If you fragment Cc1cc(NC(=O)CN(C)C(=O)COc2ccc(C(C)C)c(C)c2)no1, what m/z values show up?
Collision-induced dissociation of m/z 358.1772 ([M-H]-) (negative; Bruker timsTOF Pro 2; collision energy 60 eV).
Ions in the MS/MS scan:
DOMINANT (above 30% of base peak): 97.041 [C4H5N2O-] 112.052 149.098 [C10H13O-] | INTERMEDIATE (5-30%): 82.029 [C4H4NO-] 96.033 [C4H4N2O-] 133.067 [C9H9O-] 162.129 [C11H16N-] | MINOR (below 5%): 82.018 [C3H2N2O-] 95.027 168.076 [C7H10N3O2-]
Collision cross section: 194.9
